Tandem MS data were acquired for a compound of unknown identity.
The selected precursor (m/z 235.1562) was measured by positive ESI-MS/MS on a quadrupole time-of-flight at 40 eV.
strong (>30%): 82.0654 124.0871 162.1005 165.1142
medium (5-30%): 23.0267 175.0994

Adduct [M+H-CH3OH]+ -> M = 235.1562 + 31.0189 = 266.1751 Da
Against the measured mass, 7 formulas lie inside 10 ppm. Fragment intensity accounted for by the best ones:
C10H23FN4O3 -1.1 ppm, 61%
C11H27N2O3P -3.0 ppm, 83%
C13H22N4O2 +3.2 ppm, 83%
C10H26N4O2S -9.4 ppm, 38%
Coverage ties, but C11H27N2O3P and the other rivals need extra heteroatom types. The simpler C13H22N4O2 is right (+3.2 ppm; RDBE 5).
Fragments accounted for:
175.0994 C9H11N4+, loss of C3H8O
165.1142 C8H13N4+, loss of C4H6O
124.0871 C6H10N3+, loss of C6H9NO
82.0654 C5H8N+, loss of C7H11N3O
The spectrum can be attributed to 2-methoxy-1-[4-(4-methyl-4H-1,2,4-triazol-3-yl)piperidin-1-yl]butan-1-one, C13H22N4O2, C(=O)(C(CC)OC)N1CCC(c2nncn2C)CC1.
